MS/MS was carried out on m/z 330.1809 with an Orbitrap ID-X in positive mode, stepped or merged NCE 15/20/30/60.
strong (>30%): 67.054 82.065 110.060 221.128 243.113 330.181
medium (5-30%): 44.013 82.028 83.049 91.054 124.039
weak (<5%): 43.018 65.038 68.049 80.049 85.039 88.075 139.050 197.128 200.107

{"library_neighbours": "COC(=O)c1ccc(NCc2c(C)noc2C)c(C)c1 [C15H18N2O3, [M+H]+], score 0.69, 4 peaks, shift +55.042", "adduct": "[M+H]+", "formula": "C18H23N3O3", "precursor_ion": "C18H24N3O3+", "fragments": "243.113 C14H15N2O2+, 221.128 C12H17N2O2+, 110.060 C6H8NO+", "neutral_losses": "C4H9NO (morpholine) to 243.113", "smiles": "O=C(NCc1ccccc1)NCC(c1ccco1)N1CCOCC1"}
